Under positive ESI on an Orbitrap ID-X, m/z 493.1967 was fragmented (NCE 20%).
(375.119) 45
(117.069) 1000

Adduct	[M+H]+
Candidate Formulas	C27H28N2O7 (-0.5 ppm), C21H34F5O3PS (+1.6 ppm), C24H35ClF2O4S (-3.7 ppm); 162 CHNOPSFCl formulas within 5 ppm
Formula	C27H28N2O7
Fragments	375.119 C18H19N2O7+, 117.069 C9H9+
Class	Organoheterocyclic compounds > Pyridines and derivatives > Hydropyridines
Name	cilnidipine
Smiles	COCCOC(=O)C1=C(C)NC(C)=C(C(=O)OCC=Cc2ccccc2)C1c1cccc([N+](=O)[O-])c1
